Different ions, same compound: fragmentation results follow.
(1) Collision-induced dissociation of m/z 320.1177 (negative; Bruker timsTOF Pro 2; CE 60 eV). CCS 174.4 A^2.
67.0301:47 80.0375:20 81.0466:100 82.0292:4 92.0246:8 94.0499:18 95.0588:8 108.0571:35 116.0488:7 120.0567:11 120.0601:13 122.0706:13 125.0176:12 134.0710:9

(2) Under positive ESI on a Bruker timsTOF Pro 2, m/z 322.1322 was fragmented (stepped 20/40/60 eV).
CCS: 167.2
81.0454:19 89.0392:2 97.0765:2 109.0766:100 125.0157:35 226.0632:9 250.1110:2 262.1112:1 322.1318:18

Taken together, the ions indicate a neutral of 321.1250 from 320.1177 as [M-H]-, 321.1249 from 322.1322 as [M+H]+.
Question: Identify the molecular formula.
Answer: C16H20ClN3O2
Question: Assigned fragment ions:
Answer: from the [M+H]+ precursor, 226.0632 C11H13ClNO2+, 125.0157 C7H6Cl+, 109.0766 C6H9N2+, 81.0454 C4H5N2+
Question: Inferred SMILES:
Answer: CCn1ccnc1CN(CCC(=O)O)Cc1ccccc1Cl
